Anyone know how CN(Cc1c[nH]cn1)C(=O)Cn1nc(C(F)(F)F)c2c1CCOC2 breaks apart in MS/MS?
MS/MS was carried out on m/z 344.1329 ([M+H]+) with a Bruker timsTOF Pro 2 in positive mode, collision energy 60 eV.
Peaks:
81.0448   1.000 [C4H5N2+]
127.0361   0.036
128.0323   0.029
140.0309   0.029
148.0376   0.038
155.0424   0.046
167.0426   0.050
175.0485   0.429 [C7H6F3N2+]
177.0638   0.051 [C7H8F3N2+]
187.0486   0.057 [C8H6F3N2+]
205.0586   0.097 [C8H8F3N2O+]
